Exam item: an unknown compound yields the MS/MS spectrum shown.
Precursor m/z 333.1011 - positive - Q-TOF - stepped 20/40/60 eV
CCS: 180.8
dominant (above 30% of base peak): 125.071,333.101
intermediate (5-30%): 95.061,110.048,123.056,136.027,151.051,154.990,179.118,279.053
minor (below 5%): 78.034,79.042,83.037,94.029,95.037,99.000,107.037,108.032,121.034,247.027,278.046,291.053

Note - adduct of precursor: [M+H]+
Neutral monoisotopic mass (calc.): 332.0928
The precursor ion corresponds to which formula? C17H18ClN2O3+
Which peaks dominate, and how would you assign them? 151.051 C7H7N2O2+; 125.071 C6H9N2O+; 123.056 C6H7N2O+; 110.048 C5H6N2O+; 95.061 C5H7N2+
Assignment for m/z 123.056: C6H7N2O+
Single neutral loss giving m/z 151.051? C10H11ClO
Suggest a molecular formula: C17H17ClN2O3
In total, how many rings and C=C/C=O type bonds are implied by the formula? 10
Substructures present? amide; methoxy; benzene ring; pyridine; aryl chloride
Identify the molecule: 2-chloro-6-(cyclopropylmethoxy)-N-(4-methoxypyridin-3-yl)benzamide
Connectivity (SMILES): COc1ccncc1NC(=O)c1c(Cl)cccc1OCC1CC1
